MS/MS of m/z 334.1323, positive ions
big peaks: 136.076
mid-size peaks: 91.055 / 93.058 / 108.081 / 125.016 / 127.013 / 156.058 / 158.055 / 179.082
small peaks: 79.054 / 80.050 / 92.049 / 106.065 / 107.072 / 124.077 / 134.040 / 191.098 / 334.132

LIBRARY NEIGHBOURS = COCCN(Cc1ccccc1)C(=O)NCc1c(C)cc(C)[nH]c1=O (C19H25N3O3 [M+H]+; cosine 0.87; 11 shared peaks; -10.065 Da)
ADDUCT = [M+H]+
CANDIDATE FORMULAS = C17H20ClN3O2 (+1.9 ppm), C10H22F3N5S2 (-5.5 ppm), C8H21F2N7OS2 (+10.0 ppm); 59 CHNOPSFCl formulas within 10 ppm
FORMULA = C17H20ClN3O2
PRECURSOR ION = C17H21ClN3O2+
FRAGMENTS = 156.058 C8H11ClN+, 136.076 C8H10NO+, 125.016 C7H6Cl+
SMILES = Cc1cc(C)c(CNC(=O)N(C)Cc2ccccc2Cl)c(=O)[nH]1
INSTRUMENT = Bruker timsTOF Pro 2
COLLISION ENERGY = 20/40/60 eV combined
CCS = 175.0
